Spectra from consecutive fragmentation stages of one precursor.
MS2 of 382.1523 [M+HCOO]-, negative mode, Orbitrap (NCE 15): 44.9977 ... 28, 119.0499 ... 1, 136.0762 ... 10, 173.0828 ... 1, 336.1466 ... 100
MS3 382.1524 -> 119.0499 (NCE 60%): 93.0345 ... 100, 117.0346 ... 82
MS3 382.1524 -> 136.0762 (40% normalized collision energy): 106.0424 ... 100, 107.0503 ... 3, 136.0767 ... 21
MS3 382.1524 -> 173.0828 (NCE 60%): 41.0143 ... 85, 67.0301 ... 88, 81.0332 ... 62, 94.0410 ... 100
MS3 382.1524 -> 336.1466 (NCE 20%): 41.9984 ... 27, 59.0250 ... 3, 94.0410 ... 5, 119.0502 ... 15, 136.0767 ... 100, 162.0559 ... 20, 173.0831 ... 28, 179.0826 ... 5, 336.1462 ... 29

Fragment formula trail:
C19H20N5O4- -(C11H13N5O3)-> C8H7O-
C19H20N5O4- -(C11H10N4O3)-> C8H10NO-
C19H20N5O4- -(C10H11NO4)-> C9H9N4-
C19H20N5O4- -(CH2O2)-> C18H18N5O2-
1. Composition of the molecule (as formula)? C18H19N5O2
2. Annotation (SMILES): O=C(NCCc1ccc(O)cc1)Nc1ccn(Cc2ccccn2)n1
